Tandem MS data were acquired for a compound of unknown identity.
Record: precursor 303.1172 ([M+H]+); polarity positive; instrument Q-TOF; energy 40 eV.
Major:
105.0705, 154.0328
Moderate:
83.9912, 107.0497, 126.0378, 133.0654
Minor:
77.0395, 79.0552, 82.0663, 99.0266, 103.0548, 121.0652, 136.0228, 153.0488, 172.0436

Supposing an [M+H]+ ion, M works out to 303.1172 - 1.0073 = 302.1099 Da.
Formula: C16H18N2O2S, +3.4 ppm, RDBE 9 (one of 49 candidates at 10 ppm).
Key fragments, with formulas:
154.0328 C7H8NOS+, loss of C9H11NO
153.0488 C7H9N2S+, loss of C9H10O2
133.0654 C9H9O+, loss of C7H10N2OS
126.0378 C6H8NS+, loss of C10H11NO2
107.0497 C7H7O+, loss of C9H12N2OS
105.0705 C8H9+, loss of C8H10N2O2S
83.9912 C3H2NS+, loss of C13H17NO2
79.0552 C6H7+, loss of C10H12N2O2S
77.0395 C6H5+, loss of C10H14N2O2S; phenyl
Fragments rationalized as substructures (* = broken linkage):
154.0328 *C(=O)c1csc(C(C)C)n1
133.0654 *C1COc2ccccc2C1
126.0378 *c1csc(C(C)C)n1
83.9912 *c1csc(*)n1
The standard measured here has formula C16H18N2O2S and structure CC(C)c1nc(C(=O)NC2COc3ccccc3C2)cs1.
